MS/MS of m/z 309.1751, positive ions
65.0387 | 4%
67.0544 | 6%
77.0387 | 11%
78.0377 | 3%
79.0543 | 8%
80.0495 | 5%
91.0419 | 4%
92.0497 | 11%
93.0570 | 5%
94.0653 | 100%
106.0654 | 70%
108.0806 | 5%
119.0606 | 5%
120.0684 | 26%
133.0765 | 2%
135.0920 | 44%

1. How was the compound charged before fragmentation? [M+H]+
2. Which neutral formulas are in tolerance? C15H24N4OS (+2.4 ppm), C14H28O5S (+6.7 ppm), C16H25N2O2P (+8.0 ppm); 22 CHNOPSFCl formulas within 10 ppm
3. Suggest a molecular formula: C15H24N4OS
4. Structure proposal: CSC1CCC(NC(=O)NCc2cccc(N(C)C)n2)C1
5. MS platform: Bruker timsTOF Pro 2
6. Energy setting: 60 eV
7. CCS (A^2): 177.3
